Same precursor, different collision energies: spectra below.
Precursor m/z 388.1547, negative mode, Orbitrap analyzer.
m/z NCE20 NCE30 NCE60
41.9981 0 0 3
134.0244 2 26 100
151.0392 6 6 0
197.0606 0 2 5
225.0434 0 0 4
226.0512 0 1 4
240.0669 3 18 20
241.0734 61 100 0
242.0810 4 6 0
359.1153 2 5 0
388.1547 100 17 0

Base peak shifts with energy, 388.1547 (C24H22NO4-) first, then 134.0244 (C7H4NO2-) at the top of the ramp.
Q: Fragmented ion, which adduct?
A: [M-H]-
Q: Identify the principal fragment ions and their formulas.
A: 241.0734 C14H11NO3-, 240.0669 C14H10NO3-, 134.0244 C7H4NO2-
Q: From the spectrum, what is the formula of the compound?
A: C24H23NO4
Q: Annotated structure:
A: CCC(Oc1cccc(NC(=O)c2cccc(OC)c2)c1)C(=O)c1ccccc1
